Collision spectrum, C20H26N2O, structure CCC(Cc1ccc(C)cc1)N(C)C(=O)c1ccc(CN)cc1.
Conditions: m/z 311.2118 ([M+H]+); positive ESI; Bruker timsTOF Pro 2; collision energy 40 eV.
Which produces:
<masses>77.040 79.055 91.055 103.055 105.034 105.071 120.082 134.061 148.076 165.103</masses>
<heights>5 4 8 3 3 100 9 13 7 5</heights>
